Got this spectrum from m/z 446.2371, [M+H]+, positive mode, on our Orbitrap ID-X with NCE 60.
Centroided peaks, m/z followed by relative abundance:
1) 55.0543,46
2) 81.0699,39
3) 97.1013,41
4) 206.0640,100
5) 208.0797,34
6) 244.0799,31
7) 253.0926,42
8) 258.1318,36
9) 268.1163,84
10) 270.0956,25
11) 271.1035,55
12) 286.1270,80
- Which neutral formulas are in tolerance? C15H36FN7O3S2 (-1.5 ppm), C17H37ClFN5O3S (+1.9 ppm), C25H35NO4S (+2.6 ppm), C16H32N9O4P (-3.7 ppm), C14H35N7O7S (-4.6 ppm); 52 CHNOPSFCl formulas within 5 ppm
- Which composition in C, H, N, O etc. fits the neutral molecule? C25H35NO4S
- Assign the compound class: Organoheterocyclic compounds > Thiophenes > Thiophene carboxylic acids and derivatives
- Best-matching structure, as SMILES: C1CC(C)CCC1C(=O)N(c1cc(C#CC(C)(C)C)sc1C(=O)O)C1CCC(O)CC1
- What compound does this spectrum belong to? Lomibuvir
